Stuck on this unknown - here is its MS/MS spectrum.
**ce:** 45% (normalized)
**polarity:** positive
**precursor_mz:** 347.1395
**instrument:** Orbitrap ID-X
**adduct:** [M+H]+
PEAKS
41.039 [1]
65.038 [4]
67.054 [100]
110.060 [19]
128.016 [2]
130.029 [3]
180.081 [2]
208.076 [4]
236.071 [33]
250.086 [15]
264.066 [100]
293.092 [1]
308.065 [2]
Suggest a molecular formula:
C21H18N2O3
SMILES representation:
Cc1cc(N2C(=O)c3ccccc3C2=O)ccc1C(=O)N1CC=CCC1
